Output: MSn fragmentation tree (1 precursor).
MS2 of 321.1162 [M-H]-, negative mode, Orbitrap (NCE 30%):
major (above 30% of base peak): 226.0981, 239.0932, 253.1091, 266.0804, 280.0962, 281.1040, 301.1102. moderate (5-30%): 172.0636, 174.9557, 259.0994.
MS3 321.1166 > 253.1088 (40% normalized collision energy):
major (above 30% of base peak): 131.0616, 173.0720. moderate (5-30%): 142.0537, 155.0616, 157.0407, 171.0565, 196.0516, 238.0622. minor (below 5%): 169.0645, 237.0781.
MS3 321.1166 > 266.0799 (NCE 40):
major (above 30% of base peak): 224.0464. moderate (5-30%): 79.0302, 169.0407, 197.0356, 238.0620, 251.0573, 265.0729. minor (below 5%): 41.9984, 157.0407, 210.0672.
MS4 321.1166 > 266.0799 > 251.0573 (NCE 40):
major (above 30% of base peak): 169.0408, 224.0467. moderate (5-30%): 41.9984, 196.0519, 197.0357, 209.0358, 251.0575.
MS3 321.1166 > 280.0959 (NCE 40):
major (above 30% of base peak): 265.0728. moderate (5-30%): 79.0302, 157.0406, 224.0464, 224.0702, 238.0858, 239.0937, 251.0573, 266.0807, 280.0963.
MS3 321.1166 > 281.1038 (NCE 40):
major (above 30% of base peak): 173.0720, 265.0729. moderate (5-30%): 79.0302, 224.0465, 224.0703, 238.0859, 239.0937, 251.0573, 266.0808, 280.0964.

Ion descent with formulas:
C15H15F2N4O2- -(CH2F2O)-> C14H13N4O-
C15H15F2N4O2- -(CH5F2)-> C14H10N4O2- -(CH3)-> C13H7N4O2-
C15H15F2N4O2- -(F2H3)-> C15H12N4O2-
C15H15F2N4O2- -(F2H2)-> C15H13N4O2-
What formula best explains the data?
C15H16F2N4O2
Top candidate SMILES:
CC(=O)Nc1cc(C(=O)Nc2cnn(C)c2C(F)F)ccc1C
